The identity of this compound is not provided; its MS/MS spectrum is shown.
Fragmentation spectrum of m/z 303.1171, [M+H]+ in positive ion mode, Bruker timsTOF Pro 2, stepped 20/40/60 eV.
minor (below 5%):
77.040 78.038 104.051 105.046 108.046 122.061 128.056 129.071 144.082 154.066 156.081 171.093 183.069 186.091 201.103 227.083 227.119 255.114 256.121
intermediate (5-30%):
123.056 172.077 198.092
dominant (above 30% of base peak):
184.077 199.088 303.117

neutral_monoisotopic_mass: 302.1089. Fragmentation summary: 199.088 C12H11N2O+, 184.077 C12H10NO+, 123.056 C6H7N2O+. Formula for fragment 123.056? C6H7N2O+. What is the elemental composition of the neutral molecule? C16H18N2O2S. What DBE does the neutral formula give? 9. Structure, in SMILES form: C(NC(=O)C(C)SC)c1ccc(Oc2ccccc2)nc1. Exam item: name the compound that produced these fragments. 2-(methylsulfanyl)-N-[(6-phenoxypyridin-3-yl)methyl]propanamide.
